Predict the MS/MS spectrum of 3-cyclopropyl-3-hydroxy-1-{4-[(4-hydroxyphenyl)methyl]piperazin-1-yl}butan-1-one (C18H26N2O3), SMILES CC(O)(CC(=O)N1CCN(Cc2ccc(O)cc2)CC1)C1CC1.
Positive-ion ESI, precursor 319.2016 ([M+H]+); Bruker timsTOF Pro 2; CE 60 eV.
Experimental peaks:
```text
70.0657 (rel. 2) C4H8N+
77.0390 (rel. 25) C6H5+
79.0548 (rel. 7) C6H7+
81.0704 (rel. 3) C6H9+
87.0920 (rel. 5) C4H11N2+
107.0495 (rel. 100) C7H7O+
113.0713 (rel. 4) C5H9N2O+
```
Collision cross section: 174.1
